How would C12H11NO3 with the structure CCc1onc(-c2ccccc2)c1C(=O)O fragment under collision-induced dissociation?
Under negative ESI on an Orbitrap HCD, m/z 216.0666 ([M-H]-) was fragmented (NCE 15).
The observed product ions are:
69.0342 (I=2);
96.0451 (I=26) C5H6NO-;
116.0502 (I=6) C8H6N-;
131.0498 (I=3);
157.0529 (I=10) C10H7NO-;
172.0763 (I=100) C11H10NO-;
216.0662 (I=5) C12H10NO3-
